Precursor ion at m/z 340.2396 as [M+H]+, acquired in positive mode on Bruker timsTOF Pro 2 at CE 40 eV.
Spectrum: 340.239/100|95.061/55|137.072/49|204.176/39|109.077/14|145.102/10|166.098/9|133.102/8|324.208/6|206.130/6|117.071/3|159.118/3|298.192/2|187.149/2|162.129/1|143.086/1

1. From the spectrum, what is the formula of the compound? C21H29N3O
2. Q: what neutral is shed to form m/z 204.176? C7H8N2O
3. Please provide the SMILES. C(CC(=O)N1CCC(Cc2ccc(C(C)C)cc2)C1)c1cncn1C
